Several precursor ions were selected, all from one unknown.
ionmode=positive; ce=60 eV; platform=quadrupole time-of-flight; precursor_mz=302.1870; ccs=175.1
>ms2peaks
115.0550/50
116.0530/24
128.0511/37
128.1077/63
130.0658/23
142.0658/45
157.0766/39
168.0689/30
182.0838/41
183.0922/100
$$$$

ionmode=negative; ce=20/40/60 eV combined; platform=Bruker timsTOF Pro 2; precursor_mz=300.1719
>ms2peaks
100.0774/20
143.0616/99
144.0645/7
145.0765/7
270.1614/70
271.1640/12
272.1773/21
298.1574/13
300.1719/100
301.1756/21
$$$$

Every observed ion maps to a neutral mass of 301.1797 from 302.1870 as [M+H]+, 301.1792 from 300.1719 as [M-H]-.
formula	C17H23N3O2
fragments	from the [M-H]- precursor, 272.1773 C16H22N3O-, 270.1614 C16H20N3O-, 145.0765 C9H9N2-, 143.0616 C9H7N2-, 100.0774 C5H10NO-
smiles	CC(C)(C)C(=O)NCCNc1nc2ccccc2cc1CO
